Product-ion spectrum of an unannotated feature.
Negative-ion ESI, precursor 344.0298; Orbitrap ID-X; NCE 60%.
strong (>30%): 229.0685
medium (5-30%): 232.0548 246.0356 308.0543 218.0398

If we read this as [M+Cl]-, the neutral should be 344.0298 - 34.9694 = 309.0604 Da.
34 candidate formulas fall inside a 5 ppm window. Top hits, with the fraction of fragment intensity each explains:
C13H15N3O2S2 -0.6 ppm, 100%
C7H14F3N3O5S -0.7 ppm, 100%
C12H17ClFNO3S +0.7 ppm, 100%
C8H18F2NO5PS -2.4 ppm, 100%
Result: C13H15N3O2S2 (-0.6 ppm, RDBE 8). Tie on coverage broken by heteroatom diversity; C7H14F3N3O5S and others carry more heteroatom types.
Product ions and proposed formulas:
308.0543 C13H14N3O2S2-, loss of hydrogen chloride (ClH)
232.0548 C11H10N3OS-, loss of C2H5ClOS
229.0685 C12H11N3S-, loss of CH4ClO2S
218.0398 C10H8N3OS-, loss of C3H7ClOS
Proposed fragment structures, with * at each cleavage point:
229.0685 *c1ccc(Nc2nc(SC)ncc2C)cc1
Our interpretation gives N-(4-methanesulfonylphenyl)-5-methyl-2-(methylsulfanyl)pyrimidin-4-amine (C13H15N3O2S2): CSc1ncc(C)c(Nc2ccc(S(C)(=O)=O)cc2)n1
